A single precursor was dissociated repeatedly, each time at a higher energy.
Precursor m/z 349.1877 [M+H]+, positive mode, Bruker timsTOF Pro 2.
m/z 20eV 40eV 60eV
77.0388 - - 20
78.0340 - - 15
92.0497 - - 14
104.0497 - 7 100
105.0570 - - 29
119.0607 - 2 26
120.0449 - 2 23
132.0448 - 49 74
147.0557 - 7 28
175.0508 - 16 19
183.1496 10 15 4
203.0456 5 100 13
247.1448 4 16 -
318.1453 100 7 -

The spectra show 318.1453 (C16H20N3O4+) as the strongest signal at low energy, with 104.0497 (C7H6N+) taking its place at high energy.
Q: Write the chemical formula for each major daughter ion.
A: 318.1453 C16H20N3O4+, 247.1448 C14H19N2O2+, 203.0456 C10H7N2O3+, 175.0508 C9H7N2O2+, 147.0557 C8H7N2O+, 132.0448 C8H6NO+, 120.0449 C7H6NO+, 119.0607 C7H7N2+
Q: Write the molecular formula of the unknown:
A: C17H24N4O4
Q: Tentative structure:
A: CNC(=O)NC(=O)CNc1cccc(C(=O)N2CCC(CO)CC2)c1
